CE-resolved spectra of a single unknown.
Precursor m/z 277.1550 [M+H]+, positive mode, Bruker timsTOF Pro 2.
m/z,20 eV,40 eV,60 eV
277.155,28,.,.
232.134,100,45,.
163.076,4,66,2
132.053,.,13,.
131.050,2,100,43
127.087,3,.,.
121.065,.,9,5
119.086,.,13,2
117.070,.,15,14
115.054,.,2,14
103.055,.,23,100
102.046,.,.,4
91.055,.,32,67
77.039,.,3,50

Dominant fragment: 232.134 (C14H18NO2+) at low energy, 103.055 (C8H7+) at high energy.
Which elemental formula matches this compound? C15H20N2O3
Annotated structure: COC(=O)c1ccc(CCN2CCCC2C(N)=O)cc1
Compound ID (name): methyl 4-[2-(2-carbamoylpyrrolidin-1-yl)ethyl]benzoate
